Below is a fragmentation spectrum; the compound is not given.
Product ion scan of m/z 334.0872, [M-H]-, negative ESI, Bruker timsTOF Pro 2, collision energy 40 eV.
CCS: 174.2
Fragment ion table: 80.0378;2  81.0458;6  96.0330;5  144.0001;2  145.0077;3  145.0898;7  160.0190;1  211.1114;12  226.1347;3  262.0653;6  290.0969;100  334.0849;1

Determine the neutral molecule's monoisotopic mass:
335.0940
The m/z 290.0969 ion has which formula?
C14H16N3O2S-
What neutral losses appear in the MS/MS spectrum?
CO2 (carbon dioxide) to 290.0969
Neutral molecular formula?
C15H17N3O4S
Functional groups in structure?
carboxylic acid; aniline nitrogen; sulfonamide; benzene ring; imidazole
Structure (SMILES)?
Cn1cnc(S(=O)(=O)Nc2cc3c(cc2C(=O)O)CCCC3)c1
